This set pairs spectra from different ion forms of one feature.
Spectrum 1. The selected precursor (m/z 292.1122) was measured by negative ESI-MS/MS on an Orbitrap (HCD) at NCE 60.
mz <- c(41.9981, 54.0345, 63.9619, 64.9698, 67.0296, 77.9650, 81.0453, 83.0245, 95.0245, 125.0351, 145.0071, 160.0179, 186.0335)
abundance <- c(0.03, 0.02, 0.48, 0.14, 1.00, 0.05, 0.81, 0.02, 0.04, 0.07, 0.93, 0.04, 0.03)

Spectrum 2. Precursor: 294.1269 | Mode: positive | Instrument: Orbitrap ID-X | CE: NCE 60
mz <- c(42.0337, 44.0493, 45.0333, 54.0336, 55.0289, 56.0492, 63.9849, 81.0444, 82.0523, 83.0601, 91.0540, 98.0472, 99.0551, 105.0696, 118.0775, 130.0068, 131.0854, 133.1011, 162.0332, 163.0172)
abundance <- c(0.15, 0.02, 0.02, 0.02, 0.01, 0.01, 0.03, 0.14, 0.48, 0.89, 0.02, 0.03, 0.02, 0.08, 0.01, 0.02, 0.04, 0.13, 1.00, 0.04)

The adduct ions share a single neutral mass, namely 293.1195 from 292.1122 as [M-H]-; 293.1196 from 294.1269 as [M+H]+.
Which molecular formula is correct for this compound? C14H19N3O2S. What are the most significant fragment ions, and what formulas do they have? from the [M-H]- precursor, 145.0071 C4H5N2O2S-, 81.0453 C4H5N2-, 67.0296 C3H3N2-, 64.9698 HO2S-, 63.9619 O2S-. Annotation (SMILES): c1(C)cc(C)cc(C(C)NS(=O)(=O)c2cn(C)cn2)c1.
